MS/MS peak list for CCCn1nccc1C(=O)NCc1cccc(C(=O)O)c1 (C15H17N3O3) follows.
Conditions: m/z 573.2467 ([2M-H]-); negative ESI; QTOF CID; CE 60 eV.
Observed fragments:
Intense, above 30% of base peak: 152.083
Moderate, 5-30%: 200.084,242.130,286.120,104.051,109.078,82.067,67.031,132.045
Faint, below 5%: 135.056,176.036
